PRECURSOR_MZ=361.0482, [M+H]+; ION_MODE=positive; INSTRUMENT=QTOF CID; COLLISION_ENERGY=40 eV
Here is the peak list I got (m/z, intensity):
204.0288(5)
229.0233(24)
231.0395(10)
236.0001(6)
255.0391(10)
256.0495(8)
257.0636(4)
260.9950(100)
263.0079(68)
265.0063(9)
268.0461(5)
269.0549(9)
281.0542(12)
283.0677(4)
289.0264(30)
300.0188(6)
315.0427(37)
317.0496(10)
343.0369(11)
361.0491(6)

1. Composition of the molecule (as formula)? C17H13FN2O2S2
2. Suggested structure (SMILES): CC1CC(Sc2ncnc3scc(-c4ccc(F)cc4)c23)C(=O)O1
3. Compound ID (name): 3-{[5-(4-fluorophenyl)thieno[2,3-d]pyrimidin-4-yl]sulfanyl}-5-methyloxolan-2-one
